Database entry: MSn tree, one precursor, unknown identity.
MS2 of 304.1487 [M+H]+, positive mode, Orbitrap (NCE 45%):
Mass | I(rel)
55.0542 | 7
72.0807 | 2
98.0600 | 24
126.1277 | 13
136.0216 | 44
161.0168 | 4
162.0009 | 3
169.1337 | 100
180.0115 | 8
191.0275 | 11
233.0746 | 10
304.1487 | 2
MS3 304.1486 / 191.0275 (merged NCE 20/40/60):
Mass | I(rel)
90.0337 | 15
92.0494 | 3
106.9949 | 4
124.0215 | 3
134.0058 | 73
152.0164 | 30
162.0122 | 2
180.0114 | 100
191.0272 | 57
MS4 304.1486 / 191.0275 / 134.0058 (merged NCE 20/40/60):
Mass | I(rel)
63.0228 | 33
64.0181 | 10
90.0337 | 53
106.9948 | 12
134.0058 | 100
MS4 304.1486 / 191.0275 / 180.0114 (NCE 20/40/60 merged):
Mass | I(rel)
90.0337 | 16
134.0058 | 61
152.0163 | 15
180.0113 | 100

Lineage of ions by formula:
C16H22N3OS+, minus C7H15N gives C9H7N2OS+, minus C2H3NO gives C7H4NS+
formula	C16H21N3OS
smiles	O=C(NCCCCN1CCCC1)c1nc2ccccc2s1
